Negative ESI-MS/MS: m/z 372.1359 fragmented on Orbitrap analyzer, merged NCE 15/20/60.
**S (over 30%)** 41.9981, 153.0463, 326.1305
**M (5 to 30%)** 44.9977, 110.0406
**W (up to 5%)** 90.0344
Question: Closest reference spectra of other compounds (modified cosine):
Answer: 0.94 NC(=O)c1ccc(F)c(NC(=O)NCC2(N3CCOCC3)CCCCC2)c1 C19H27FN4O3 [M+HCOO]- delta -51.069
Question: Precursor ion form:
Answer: [M+HCOO]-
Question: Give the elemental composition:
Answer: C18H18FN3O2
Question: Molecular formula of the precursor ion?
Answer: C19H19FN3O4-
Question: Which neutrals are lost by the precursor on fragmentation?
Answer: CH2O2 (formic acid from the adduct) to 326.1305
Question: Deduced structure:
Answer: NC(=O)c1cc(NC(=O)NC2(Cc3ccccc3)CC2)ccc1F
